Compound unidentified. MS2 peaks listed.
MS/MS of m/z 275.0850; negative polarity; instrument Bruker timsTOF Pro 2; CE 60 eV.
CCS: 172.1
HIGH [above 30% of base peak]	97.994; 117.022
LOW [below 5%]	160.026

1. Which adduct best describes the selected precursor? [M-H]-
2. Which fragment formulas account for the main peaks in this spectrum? 117.022 C7H3NO-; 97.994 C3H2N2S-
3. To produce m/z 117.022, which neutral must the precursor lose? C7H12NOS
4. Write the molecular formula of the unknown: C14H16N2O2S
5. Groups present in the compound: amide, benzene ring, thiazole
6. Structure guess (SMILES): CC(C)COc1ccc(C(=O)Nc2nccs2)cc1
